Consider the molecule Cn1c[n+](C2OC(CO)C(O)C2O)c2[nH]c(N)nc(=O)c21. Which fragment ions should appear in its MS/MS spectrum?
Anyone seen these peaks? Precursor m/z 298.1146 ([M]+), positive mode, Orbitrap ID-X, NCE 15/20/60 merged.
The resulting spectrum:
```text
[124.050,84]
[142.061,43]
[149.046,66] [C6H5N4O+]
[166.073,999] [C6H8N5O+]
[167.057,255]
```
